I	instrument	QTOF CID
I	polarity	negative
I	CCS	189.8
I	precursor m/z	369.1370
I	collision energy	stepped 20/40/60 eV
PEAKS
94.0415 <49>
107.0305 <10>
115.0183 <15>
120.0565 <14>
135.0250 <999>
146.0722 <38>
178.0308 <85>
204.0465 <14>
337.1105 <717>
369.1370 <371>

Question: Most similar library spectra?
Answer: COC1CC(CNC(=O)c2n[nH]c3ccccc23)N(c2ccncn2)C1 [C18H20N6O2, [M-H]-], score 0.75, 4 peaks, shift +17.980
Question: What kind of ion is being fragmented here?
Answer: [M-H]-
Question: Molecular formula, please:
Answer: C19H19FN4O3
Question: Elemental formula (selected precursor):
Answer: C19H18FN4O3-
Question: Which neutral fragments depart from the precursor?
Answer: CH4O (methanol) to 337.1105
Question: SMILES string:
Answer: COC1CC(CNC(=O)c2coc3cc(F)ccc23)N(c2ccncn2)C1
